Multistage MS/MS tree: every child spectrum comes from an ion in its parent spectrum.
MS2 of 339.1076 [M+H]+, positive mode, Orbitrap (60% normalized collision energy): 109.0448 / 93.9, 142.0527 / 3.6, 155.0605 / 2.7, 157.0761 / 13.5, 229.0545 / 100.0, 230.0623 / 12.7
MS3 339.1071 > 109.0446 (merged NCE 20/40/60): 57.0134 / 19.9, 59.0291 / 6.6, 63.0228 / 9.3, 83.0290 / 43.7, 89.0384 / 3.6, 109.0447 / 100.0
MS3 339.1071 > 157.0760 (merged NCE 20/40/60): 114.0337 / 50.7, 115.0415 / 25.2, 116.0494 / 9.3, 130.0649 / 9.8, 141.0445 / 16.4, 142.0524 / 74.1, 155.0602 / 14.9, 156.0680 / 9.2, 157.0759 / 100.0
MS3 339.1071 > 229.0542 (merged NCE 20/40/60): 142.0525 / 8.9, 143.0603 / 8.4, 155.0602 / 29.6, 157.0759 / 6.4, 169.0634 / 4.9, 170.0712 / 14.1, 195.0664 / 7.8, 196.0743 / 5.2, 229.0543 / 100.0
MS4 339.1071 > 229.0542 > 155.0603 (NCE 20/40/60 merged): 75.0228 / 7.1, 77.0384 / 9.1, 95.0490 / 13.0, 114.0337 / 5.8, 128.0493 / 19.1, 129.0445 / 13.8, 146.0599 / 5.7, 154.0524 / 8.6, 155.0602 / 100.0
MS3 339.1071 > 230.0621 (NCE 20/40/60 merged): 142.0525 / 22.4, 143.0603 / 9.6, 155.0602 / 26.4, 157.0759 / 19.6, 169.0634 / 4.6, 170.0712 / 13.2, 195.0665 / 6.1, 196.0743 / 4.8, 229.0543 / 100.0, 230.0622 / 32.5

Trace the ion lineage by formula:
C18H16FN4S+ -(C11H10N4S)-> C7H6F+
C18H16FN4S+ -(C7H7F)-> C11H9N4S+
C18H16FN4S+ -(C7H6F)-> C11H10N4S+
{"formula": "C18H15FN4S", "smiles": "Cn1c(SCc2ccc(F)cc2)nnc1-c1c[nH]c2ccccc12"}
